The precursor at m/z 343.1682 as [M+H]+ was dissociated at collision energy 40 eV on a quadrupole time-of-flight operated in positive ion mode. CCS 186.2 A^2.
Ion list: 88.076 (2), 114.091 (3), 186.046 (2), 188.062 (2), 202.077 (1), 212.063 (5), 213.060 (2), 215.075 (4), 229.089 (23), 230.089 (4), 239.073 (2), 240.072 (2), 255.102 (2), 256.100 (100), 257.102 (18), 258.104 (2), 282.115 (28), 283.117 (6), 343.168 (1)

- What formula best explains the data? C17H19FN6O
- Molecular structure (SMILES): c1(N2CCN(CCO)CC2)ncnc2c1cnn2-c1ccc(F)cc1
